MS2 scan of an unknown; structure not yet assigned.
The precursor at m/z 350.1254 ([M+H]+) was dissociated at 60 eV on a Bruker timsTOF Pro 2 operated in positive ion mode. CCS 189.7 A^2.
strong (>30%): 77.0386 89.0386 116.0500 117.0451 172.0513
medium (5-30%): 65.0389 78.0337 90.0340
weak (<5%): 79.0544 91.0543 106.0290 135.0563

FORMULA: C18H15N5O3
SMILES: C1(C)Oc2ccc(NC(=O)c3cnn(-c4ccccc4)n3)cc2NC1=O
